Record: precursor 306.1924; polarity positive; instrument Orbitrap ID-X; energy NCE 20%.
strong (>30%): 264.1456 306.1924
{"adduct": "[M+H]+", "neutral_mass": "305.1852", "candidate_formulas": "C15H23N5O2 (-0.2 ppm), C10H24ClN9 (+2.6 ppm), C12H24FN5O3 (-3.9 ppm), C14H27NO6 (+4.2 ppm); 6 CHNOPSFCl formulas within 5 ppm", "formula": "C15H23N5O2", "fragments": "264.1456 C12H18N5O2+", "smiles": "CC(C)n1c(N2CCCCC2)nc2c1c(=O)n(C)c(=O)n2C"}
